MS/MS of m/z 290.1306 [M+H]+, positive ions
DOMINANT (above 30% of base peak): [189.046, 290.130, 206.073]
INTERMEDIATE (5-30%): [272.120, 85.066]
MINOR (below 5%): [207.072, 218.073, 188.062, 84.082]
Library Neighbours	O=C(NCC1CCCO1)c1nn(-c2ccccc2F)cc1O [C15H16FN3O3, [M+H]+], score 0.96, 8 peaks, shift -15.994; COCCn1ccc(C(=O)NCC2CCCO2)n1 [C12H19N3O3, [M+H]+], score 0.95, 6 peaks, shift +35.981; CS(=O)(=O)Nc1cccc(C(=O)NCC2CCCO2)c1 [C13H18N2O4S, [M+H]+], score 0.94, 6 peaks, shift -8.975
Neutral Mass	289.1227
Candidate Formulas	C9H22Cl2FN5 (-1.1 ppm), C15H16FN3O2 (+2.3 ppm), C14H21ClFNO2 (-4.0 ppm), C7H20FN5O4S (+4.6 ppm), C8H13F2N9O (+7.6 ppm); 25 CHNOPSFCl formulas within 10 ppm
Formula	C15H16FN3O2
Precursor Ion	C15H17FN3O2+
Fragments	272.120 C15H15FN3O+; 218.073 C11H9FN3O+; 206.073 C10H9FN3O+; 189.046 C10H6FN2O+; 85.066 C5H9O+
Smiles	O=C(NCC1CCCO1)c1ccn(-c2ccc(F)cc2)n1
Instrument	Bruker timsTOF Pro 2
Collision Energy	20 eV
Ccs	166.9
